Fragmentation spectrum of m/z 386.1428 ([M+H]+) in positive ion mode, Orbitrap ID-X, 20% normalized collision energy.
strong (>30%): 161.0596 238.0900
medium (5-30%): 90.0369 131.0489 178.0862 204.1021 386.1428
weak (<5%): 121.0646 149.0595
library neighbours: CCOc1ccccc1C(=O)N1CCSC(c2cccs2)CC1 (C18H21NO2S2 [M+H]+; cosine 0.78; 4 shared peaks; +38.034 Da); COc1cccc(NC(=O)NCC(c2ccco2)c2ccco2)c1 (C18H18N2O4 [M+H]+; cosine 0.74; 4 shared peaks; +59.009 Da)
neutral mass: 385.1348
formula: C21H23NO4S
precursor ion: C21H24NO4S+
smiles: COc1ccccc1CC(=O)N1CCSC(c2ccc3c(c2)OCO3)CC1
